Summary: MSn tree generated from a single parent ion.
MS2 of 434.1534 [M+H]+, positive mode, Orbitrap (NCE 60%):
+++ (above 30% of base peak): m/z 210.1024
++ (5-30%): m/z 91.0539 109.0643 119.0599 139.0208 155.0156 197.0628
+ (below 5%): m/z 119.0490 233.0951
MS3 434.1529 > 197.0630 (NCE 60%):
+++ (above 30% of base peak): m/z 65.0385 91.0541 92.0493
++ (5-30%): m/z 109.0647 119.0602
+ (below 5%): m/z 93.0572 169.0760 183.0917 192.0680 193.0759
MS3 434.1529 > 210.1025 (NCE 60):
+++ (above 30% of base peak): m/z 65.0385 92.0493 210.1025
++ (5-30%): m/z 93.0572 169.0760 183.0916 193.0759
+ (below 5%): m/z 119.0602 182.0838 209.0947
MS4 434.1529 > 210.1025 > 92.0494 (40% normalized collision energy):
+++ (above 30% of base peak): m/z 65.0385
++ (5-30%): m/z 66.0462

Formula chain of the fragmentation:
C24H24N3O3S+ -(C14H11N3O)-> C10H13O2S+
C24H24N3O3S+ -(C11H12O3S)-> C13H12N3+ -(C7H6N2)-> C6H6N+
Elemental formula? C24H23N3O3S. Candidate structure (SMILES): Cc1ccc(S(=O)(=O)CCCC(=O)Nc2ccccc2-c2nc3ccccc3[nH]2)cc1.
